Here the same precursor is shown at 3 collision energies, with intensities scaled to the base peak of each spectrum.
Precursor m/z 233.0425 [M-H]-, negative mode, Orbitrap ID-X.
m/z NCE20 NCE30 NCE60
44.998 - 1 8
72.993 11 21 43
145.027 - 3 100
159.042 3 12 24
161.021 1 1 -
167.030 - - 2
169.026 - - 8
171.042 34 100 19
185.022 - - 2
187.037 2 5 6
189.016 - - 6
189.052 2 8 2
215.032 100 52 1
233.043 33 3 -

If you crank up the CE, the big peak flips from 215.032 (C10H6F3O2-) to 145.027 (C7H4F3-).
Fragments	215.032 C10H6F3O2-, 171.042 C9H6F3-, 159.042 C8H6F3-, 145.027 C7H4F3-, 72.993 C2HO3-
Formula	C10H9F3O3
Smiles	OC(Cc1cccc(C(F)(F)F)c1)C(=O)O
